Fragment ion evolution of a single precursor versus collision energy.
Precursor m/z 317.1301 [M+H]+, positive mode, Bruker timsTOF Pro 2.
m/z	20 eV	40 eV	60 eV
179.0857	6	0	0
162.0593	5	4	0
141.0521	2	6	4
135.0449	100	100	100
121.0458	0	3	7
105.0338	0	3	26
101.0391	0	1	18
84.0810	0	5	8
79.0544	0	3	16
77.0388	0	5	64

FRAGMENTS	105.0338 C7H5O+; 101.0391 C8H5+; 79.0544 C6H7+; 77.0388 C6H5+
FORMULA	C17H17FN2O3
SMILES	CN(Cc1ccc2c(c1)OCO2)C(C(N)=O)c1ccc(F)cc1
